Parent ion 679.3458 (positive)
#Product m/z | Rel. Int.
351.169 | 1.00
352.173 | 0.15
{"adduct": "[2M+Na]+", "formula": "C19H24N2O3", "instrument": "Bruker timsTOF Pro 2", "collision_energy": "stepped 20/40/60 eV", "ccs": "271.1"}
